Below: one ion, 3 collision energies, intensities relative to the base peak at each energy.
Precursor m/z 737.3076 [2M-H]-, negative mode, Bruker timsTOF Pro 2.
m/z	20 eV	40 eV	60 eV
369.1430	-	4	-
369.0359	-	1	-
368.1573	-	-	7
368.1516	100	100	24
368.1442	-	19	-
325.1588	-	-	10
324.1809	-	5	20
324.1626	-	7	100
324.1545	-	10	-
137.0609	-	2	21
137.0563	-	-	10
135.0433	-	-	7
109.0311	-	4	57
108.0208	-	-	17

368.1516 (C21H22NO5-) rules the low-energy spectrum, and 324.1626 (C20H22NO3-) rules the high-energy one.
Fragments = 368.1516 C21H22NO5-; 324.1626 C20H22NO3-; 137.0609 C8H9O2-; 109.0311 C6H5O2-; 108.0208 C6H4O2-
Formula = C21H23NO5
Smiles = CCOc1ccccc1OC1CCN(C(=O)c2ccc(C(=O)O)cc2)CC1
